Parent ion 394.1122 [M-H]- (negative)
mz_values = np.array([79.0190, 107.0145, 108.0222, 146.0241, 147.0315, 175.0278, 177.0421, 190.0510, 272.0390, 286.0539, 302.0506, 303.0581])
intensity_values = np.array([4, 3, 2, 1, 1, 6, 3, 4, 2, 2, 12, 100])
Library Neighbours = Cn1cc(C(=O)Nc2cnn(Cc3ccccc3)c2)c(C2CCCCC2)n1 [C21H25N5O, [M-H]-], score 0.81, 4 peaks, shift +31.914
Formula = C22H21NO4S
Fragments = 303.0581 C15H13NO4S-, 302.0506 C15H12NO4S-, 190.0510 C10H8NO3-, 175.0278 C9H5NO3-, 79.0190 C5H3O-
Smiles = O=C(c1cc(OCc2ccccc2)ccc1O)N1CCOC(c2ccsc2)C1
Instrument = Bruker timsTOF Pro 2
Collision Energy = stepped 20/40/60 eV
Ccs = 202.3
